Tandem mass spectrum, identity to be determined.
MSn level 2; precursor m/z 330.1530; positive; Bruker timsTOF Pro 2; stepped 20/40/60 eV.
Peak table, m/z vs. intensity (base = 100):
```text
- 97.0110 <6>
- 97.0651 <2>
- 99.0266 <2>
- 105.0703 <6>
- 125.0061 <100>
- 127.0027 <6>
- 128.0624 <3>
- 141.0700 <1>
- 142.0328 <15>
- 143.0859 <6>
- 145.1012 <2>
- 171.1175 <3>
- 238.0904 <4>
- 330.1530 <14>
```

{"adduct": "[M+H]+", "formula": "C19H23NO2S", "smiles": "Cc1ccc(C(=O)NCC2(c3ccccc3C)CCOCC2)s1", "name": "5-methyl-N-{[4-(2-methylphenyl)oxan-4-yl]methyl}thiophene-2-carboxamide"}
